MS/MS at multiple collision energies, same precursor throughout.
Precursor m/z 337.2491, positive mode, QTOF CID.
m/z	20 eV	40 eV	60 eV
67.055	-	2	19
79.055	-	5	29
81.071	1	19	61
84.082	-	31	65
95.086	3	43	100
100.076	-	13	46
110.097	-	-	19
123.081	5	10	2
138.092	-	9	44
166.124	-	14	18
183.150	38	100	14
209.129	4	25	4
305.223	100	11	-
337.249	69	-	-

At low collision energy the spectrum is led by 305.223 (C18H29N2O2+); at high energy, 95.086 (C7H11+) takes over.
Give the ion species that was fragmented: [M+H]+. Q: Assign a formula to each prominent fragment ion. 305.223 C18H29N2O2+; 209.129 C11H17N2O2+; 183.150 C10H19N2O+; 166.124 C10H16NO+; 138.092 C8H12NO+; 110.097 C7H12N+; 100.076 C5H10NO+; 95.086 C7H11+. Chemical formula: C19H32N2O3. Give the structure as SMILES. COC1CCCC(CC(=O)N2CCC(N3CCCCC3=O)CC2)C1. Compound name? 1'-[2-(3-methoxycyclohexyl)acetyl]-[1,4'-bipiperidin]-2-one.
